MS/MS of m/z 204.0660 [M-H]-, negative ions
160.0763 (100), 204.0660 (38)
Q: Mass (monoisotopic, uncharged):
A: 205.0739
Q: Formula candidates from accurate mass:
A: C6H12ClN5O (+1.2 ppm), C9H13F2NS (-2.0 ppm), C11H11NO3 (-3.0 ppm); 5 CHNOPSFCl formulas within 5 ppm
Q: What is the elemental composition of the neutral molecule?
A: C11H11NO3
Q: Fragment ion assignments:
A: 160.0763 C10H10NO-
Q: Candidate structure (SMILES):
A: CC1(C)C(=O)Nc2cc(C(=O)O)ccc21
Q: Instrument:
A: Orbitrap ID-X
Q: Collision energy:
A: NCE 20
